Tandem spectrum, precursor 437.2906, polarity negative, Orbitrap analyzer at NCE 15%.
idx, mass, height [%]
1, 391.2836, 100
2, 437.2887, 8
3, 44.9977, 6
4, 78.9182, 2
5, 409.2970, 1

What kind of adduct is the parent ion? [M+HCOO]-. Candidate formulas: C24H40O4 (-0.7 ppm), C18H41N4O3P (+2.0 ppm), C25H41FS (+2.8 ppm); 10 CHNOPSFCl formulas within 5 ppm. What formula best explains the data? C24H40O4. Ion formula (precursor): C25H41O6-. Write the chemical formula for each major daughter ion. 391.2836 C24H39O4-, 44.9977 CHO2-. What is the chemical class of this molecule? Steroids and steroid derivatives / Bile acids, alcohols and derivatives. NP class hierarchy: Terpenoids / Steroids / Cholane steroids. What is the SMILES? CC(CCC(=O)O)C1CCC2C3C(O)CC4CC(O)CCC4(C)C3CCC12C. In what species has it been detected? Homo sapiens.
